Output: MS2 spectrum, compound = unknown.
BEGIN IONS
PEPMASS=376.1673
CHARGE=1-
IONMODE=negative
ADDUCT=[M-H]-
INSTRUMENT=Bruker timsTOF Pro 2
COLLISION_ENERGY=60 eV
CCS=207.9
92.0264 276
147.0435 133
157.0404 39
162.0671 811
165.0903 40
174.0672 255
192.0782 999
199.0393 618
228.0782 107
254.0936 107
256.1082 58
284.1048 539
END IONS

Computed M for [M-H]-: 376.1673 + 1.0073 = 377.1746
Got 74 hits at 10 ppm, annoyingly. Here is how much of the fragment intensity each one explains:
C15H23N9OS -0.1 ppm, 100%
C17H26F3N3OS -0.8 ppm, 99%
C19H24FN3O4 -1.3 ppm, 100%
C13H25FN7O3P +1.4 ppm, 99%
C22H23N3O3 +1.7 ppm, 100%
Tied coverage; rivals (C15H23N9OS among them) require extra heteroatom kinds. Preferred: C22H23N3O3, +1.7 ppm, RDBE 13.
Subformula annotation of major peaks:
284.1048 C15H14N3O3-, loss of toluene (C7H8)
256.1082 C14H14N3O2-, loss of C8H8O
254.0936 C14H12N3O2-, loss of C8H10O
228.0782 C12H10N3O2-, loss of C10H12O
192.0782 C9H10N3O2-, loss of C13H12O
174.0672 C9H8N3O-, loss of C13H14O2
162.0671 C8H8N3O-, loss of C14H14O2
92.0264 C4H2N3-, loss of C18H20O3
Possible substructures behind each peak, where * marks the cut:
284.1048 *Oc1cccc(C(=O)Nc2cc(C3CCOCC3)[nH]n2)c1
192.0782 *C(=O)Nc1cc(C2CCOCC2)[nH]n1
Structure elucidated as O=C(Nc1cc(C2CCOCC2)[nH]n1)c1cccc(OCc2ccccc2)c1; its formula is C22H23N3O3.
